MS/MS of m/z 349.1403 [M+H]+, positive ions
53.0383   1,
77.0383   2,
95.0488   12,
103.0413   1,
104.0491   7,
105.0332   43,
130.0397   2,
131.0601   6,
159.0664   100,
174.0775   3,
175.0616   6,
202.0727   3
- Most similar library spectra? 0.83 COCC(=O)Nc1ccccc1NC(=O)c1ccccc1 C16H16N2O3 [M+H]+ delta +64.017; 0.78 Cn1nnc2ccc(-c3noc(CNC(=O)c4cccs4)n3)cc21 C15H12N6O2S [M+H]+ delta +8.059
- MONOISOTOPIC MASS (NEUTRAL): 348.1335
- Anyone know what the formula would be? C18H16N6O2
- Determine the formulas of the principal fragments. 174.0775 C8H8N5+, 105.0332 C7H5O+, 104.0491 C7H6N+
- Key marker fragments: 105.0332 = benzoyl; 77.0383 = phenyl
- What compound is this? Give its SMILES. CC(NC(=O)c1ccccc1)c1nc(-c2ccc3c(c2)nnn3C)no1
- Instrument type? Orbitrap ID-X
- Energy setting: 60% (normalized)
